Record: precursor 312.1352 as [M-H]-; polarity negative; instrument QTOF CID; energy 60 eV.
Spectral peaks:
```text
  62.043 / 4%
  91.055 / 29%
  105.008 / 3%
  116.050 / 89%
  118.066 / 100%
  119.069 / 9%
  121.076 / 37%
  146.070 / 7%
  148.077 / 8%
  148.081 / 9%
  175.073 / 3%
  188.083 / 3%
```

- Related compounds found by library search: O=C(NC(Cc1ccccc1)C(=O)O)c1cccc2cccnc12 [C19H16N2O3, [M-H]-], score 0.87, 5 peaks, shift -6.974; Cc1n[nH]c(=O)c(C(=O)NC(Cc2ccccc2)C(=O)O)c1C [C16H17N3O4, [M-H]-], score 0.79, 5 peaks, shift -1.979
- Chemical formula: C17H19N3O3
- Assign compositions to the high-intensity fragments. 121.076 C7H9N2-, 118.066 C8H8N-, 116.050 C8H6N-
- Structure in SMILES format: CCc1nnc(C)cc1C(=O)NC(Cc1ccccc1)C(=O)O
- Any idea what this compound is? (2R)-2-[(3-ethyl-6-methylpyridazin-4-yl)formamido]-3-phenylpropanoic acid
